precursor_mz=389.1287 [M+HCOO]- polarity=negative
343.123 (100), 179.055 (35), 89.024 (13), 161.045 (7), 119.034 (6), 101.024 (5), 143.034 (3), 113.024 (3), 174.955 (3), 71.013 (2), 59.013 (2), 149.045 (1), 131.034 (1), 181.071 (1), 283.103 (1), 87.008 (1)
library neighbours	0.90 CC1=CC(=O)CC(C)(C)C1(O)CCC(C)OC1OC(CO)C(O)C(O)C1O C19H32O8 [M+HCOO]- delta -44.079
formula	C12H24O11
precursor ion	C13H25O13-
fragments	343.123 C12H23O11-, 179.055 C6H11O6-, 161.045 C6H9O5-, 143.034 C6H7O4-, 119.034 C4H7O4-, 113.024 C5H5O3-, 101.024 C4H5O3-, 89.024 C3H5O3-
diagnostic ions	113.024 = hexuronic-acid or hexose ring fragment
rdbe	1
class	Fatty acyl glycosides
np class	Carbohydrates; Saccharides; Disaccharides
groups	alcohol, glycoside
smiles	OCC(O)C(O)C(OC1OC(CO)C(O)C(O)C1O)C(O)CO
reported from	Helianthus annuus
instrument	Orbitrap ID-X
collision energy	NCE 20
